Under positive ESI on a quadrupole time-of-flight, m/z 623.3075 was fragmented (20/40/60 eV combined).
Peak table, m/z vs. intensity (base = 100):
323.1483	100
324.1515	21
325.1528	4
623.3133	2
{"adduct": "[2M+Na]+", "formula": "C16H20N4O2", "fragments": "323.1483 C16H20N4NaO2+"}
